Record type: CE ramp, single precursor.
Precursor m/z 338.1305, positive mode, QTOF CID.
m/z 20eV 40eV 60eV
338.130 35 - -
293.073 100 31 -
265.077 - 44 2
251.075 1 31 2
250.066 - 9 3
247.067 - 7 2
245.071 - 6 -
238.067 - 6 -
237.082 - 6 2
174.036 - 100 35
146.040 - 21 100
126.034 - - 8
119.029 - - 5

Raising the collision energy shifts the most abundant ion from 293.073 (C17H10FN2O2+) to 146.040 (C9H5FN+).
adduct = [M+H]+
fragments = 293.073 C17H10FN2O2+, 265.077 C16H10FN2O+, 174.036 C10H5FNO+, 146.040 C9H5FN+
formula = C19H16FN3O2
smiles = CN(C)C(=O)c1cccc(NC(=O)c2cnc3ccc(F)cc3c2)c1
